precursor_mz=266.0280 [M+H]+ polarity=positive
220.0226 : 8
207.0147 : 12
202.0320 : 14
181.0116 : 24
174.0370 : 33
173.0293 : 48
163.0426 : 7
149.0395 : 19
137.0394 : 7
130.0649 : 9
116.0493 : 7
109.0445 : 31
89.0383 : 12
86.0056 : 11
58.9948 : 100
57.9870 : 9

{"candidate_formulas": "C12H8FNO3S (-0.6 ppm), C7H15Cl2FNO2P (+2.2 ppm), C7H9ClFN5OS (+2.6 ppm), C12H6ClF2N3 (-4.2 ppm); 19 CHNOPSFCl formulas within 5 ppm", "formula": "C12H8FNO3S", "fragments": "174.0370 C10H8NS+, 173.0293 C10H7NS+, 109.0445 C7H6F+", "diagnostic_ions": "109.0445 = fluorobenzyl", "smiles": "O=C(O)c1cnc(C=Cc2ccc(O)c(F)c2)s1", "instrument": "Orbitrap ID-X", "collision_energy": "60% (normalized)"}
